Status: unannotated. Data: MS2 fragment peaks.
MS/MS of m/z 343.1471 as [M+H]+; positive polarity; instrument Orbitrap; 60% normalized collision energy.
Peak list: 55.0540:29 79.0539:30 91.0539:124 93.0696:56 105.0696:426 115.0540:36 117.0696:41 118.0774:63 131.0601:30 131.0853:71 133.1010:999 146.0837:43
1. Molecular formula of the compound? C19H22N2O2S
2. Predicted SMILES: Cc1cc(C)c(C)c(S(=O)(=O)n2cnc3cc(C)c(C)cc32)c1C
